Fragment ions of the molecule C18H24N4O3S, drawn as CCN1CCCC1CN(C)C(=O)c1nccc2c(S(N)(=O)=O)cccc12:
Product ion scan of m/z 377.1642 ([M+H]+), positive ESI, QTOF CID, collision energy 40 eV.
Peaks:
- low abundance, 0-5%: 98.097 [C6H12N+] 110.097 [C7H12N+] 207.023 209.038 248.049 [C11H10N3O2S+] 266.060 [C11H12N3O3S+] 377.164 [C18H25N4O3S+]
- less abundant, 5-30%: 84.081 [C5H10N+] 169.134 [C9H17N2O+]
- abundant, 30-100%: 112.112 [C7H14N+]
Collision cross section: 192.4
